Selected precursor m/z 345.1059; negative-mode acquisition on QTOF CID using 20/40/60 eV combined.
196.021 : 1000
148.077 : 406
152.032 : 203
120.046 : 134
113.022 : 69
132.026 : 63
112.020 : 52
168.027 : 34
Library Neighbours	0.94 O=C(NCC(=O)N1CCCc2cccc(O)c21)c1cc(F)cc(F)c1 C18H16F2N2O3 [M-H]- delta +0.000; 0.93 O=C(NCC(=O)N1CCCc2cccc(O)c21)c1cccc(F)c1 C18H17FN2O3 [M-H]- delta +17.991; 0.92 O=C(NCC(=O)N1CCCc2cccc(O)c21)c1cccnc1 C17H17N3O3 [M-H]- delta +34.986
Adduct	[M-H]-
Candidate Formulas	C18H16F2N2O3 (+0.8 ppm), C11H21F3N4OS2 (+6.6 ppm), C11H19FN8S2 (-7.6 ppm); 89 CHNOPSFCl formulas within 10 ppm
Formula	C18H16F2N2O3
Groups	amide, phenol, benzene ring, aryl fluoride
Smiles	O=C(NCC(=O)N1CCCc2cccc(O)c21)c1ccc(F)c(F)c1
